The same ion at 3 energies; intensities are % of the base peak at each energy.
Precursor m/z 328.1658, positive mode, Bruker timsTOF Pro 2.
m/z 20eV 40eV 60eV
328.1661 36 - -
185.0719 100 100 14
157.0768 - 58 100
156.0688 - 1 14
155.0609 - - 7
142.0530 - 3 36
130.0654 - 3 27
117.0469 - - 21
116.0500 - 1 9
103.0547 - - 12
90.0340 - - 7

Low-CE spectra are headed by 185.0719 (C11H9N2O+); high-CE spectra are headed by 157.0768 (C10H9N2+).
adduct	[M+H]+
fragments	185.0719 C11H9N2O+; 157.0768 C10H9N2+; 156.0688 C10H8N2+; 142.0530 C9H6N2+
formula	C18H21N3O3
smiles	COC(=O)C1CCN(C(=O)c2ccc3nc(C)c(C)nc3c2)CC1
